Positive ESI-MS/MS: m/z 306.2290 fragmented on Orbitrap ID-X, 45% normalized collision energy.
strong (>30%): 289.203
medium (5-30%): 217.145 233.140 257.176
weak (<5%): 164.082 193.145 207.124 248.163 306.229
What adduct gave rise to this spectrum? [M+H]+. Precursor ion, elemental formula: C16H28N5O+. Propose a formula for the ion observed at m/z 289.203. C16H25N4O+. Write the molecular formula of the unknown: C16H27N5O. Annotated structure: COC1CC(CN)N(c2cc(N3CCC(C)CC3)ncn2)C1.
